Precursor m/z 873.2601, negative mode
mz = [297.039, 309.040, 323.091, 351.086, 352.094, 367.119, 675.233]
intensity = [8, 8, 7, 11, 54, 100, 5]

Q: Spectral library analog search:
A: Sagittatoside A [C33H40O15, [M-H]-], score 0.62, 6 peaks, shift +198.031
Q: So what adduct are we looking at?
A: [M+Cl]-
Q: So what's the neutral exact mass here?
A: 838.2895
Q: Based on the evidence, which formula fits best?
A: C39H50O20
Q: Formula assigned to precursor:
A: C39H50ClO20-
Q: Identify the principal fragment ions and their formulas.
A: 367.119 C21H19O6-
Q: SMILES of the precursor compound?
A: COc1ccc(-c2oc3c(CC=C(C)C)c(OC4OC(CO)C(O)C(O)C4O)cc(O)c3c(=O)c2OC2OC(C)C(O)C(OC3OC(CO)C(O)C(O)C3O)C2O)cc1
Q: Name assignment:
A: Epimedin A1
Q: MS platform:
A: Orbitrap ID-X
Q: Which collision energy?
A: NCE 20/30/60 merged
